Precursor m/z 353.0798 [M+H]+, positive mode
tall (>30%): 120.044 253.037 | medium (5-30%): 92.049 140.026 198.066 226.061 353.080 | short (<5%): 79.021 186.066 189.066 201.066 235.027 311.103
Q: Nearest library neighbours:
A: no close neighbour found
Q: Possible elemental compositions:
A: C18H13ClN4O2 (-0.5 ppm), C11H18ClF4N2O2P (-1.5 ppm), C13H13ClF4N4O (+3.2 ppm); 64 CHNOPSFCl formulas within 5 ppm
Q: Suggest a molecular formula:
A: C18H13ClN4O2
Q: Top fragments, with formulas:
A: 226.061 C12H8N3O2+, 198.066 C11H8N3O+, 140.026 C7H7ClN+, 92.049 C6H6N+
Q: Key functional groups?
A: ketone; aniline nitrogen; benzene ring; pyrimidine; aryl chloride
Q: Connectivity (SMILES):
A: NC1=C(c2nc(=O)c3ccccc3[nH]2)C(=O)CN1c1ccc(Cl)cc1
Q: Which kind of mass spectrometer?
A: Orbitrap ID-X
Q: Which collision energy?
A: NCE 45%
